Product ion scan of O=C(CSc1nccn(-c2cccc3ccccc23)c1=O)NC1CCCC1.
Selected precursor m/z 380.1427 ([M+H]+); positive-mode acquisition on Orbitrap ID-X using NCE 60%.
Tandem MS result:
166.0651	6
180.0808	6
195.0915	2	C13H11N2+
205.0761	11	C14H9N2+
206.0838	75
207.0915	30
233.0708	3
237.0481	3	C14H9N2S+
239.0637	3	C14H11N2S+
267.0586	100	C15H11N2OS+
295.0536	5	C16H11N2O2S+
